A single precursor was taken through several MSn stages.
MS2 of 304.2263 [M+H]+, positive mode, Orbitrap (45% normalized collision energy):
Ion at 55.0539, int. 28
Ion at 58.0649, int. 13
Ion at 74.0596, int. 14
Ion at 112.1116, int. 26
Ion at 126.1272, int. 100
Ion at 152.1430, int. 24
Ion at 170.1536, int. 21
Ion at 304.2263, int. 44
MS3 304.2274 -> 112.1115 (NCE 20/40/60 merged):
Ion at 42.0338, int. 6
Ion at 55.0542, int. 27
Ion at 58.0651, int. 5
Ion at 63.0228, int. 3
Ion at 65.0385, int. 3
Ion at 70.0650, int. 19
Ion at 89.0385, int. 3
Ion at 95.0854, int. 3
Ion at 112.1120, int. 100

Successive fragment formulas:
C19H30NO2+ -(C12H16O2)-> C7H14N+
{"formula": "C19H29NO2", "smiles": "C=CCc1ccccc1OCC(O)CN1C(C)CCCC1C"}
